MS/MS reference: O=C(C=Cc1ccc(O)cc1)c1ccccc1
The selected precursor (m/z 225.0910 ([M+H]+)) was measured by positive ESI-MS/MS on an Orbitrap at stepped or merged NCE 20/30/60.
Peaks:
Strong [30-100%]: 91.054 [C7H7+] 95.049 [C6H7O+] 105.033 [C7H5O+] 119.049 [C8H7O+] 147.044 [C9H7O2+] 225.091 [C15H13O2+]
Medium [5-30%]: 77.038 [C6H5+] 131.049 [C9H7O+] 179.086 [C14H11+]
Weak [0-5%]: 65.038 [C5H5+] 103.054 [C8H7+] 178.078 [C14H10+] 197.096 [C14H13O+] 207.081 [C15H11O+]
